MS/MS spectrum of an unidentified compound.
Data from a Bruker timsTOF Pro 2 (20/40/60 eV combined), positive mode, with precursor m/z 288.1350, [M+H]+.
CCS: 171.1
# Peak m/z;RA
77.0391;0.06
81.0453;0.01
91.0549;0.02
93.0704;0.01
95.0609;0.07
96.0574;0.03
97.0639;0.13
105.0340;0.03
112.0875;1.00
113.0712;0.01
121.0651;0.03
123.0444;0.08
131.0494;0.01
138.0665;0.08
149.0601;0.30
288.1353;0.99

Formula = C15H17N3O3
Groups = amide, benzene ring, pyrazole
Smiles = Cc1cc(NC(=O)Cc2ccc3c(c2)OCCO3)n(C)n1
